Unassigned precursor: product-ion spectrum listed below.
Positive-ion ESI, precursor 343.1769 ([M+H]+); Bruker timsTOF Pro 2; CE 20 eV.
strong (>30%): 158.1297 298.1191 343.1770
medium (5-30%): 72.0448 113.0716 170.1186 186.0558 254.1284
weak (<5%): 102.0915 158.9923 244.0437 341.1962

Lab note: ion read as [M+H]+, so M = 343.1769 - 1.0073 = 342.1696 Da.
49 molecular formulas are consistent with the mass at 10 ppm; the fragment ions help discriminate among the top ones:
C11H22N10OS -0.7 ppm, 98%
C18H22N4O3 +1.3 ppm, 98%
C10H26N6O5S +3.2 ppm, 98%
Equal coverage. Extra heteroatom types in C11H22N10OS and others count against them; C18H22N4O3 stands (+1.3 ppm, RDBE 10).
Fragment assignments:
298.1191 C16H16N3O3+, loss of dimethylamine or ethylamine (C2H7N)
254.1284 C15H16N3O+, loss of C3H7NO2
186.0558 C11H8NO2+, loss of C7H15N3O
158.1297 C7H16N3O+, loss of C11H7NO2
113.0716 C5H9N2O+, loss of C13H14N2O2
72.0448 C3H6NO+, loss of C15H17N3O2
Candidate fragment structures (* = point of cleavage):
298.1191 *C(=O)N1CCN(C(=O)Cc2cc(-c3ccccc3)on2)CC1
186.0558 *C(=O)Cc1cc(-c2ccccc2)on1
158.1297 *N1CCN(C(=O)N(C)C)CC1
72.0448 *C(=O)N(C)C
Identified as N,N-dimethyl-4-[2-(5-phenyl-1,2-oxazol-3-yl)acetyl]piperazine-1-carboxamide (C18H22N4O3); SMILES: C1CN(C(=O)N(C)C)CCN1C(=O)Cc1cc(-c2ccccc2)on1
